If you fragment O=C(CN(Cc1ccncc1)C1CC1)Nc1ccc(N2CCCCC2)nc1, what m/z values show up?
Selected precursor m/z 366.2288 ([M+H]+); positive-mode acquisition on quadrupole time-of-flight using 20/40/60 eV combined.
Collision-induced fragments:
92.050 Th / 30 "C6H6N+"
93.058 Th / 37 "C6H7N+"
106.066 Th / 49 "C7H8N+"
120.082 Th / 25
133.077 Th / 22 "C8H9N2+"
147.092 Th / 27 "C9H11N2+"
148.051 Th / 144 "C7H6N3O+"
148.100 Th / 64 "C9H12N2+"
161.108 Th / 53 "C10H13N2+"
163.123 Th / 64 "C10H15N2+"
174.067 Th / 35 "C9H8N3O+"
178.135 Th / 54 "C10H16N3+"
190.135 Th / 74 "C11H16N3+"
202.098 Th / 140 "C11H12N3O+"
204.114 Th / 708 "C11H14N3O+"
218.130 Th / 32 "C12H16N3O+"
220.145 Th / 28 "C12H18N3O+"
366.230 Th / 999 "C21H28N5O+"
Collision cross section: 188.8
